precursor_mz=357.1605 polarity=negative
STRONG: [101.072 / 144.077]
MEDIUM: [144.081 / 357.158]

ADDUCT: [M+HCOO]-
NEUTRAL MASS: 312.1620
FORMULA: C14H24N4O2S
SMILES: CC(=O)NCCNC(=O)NCCc1nc(C(C)(C)C)cs1
INSTRUMENT: Bruker timsTOF Pro 2
COLLISION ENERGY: 20 eV
CCS: 192.2
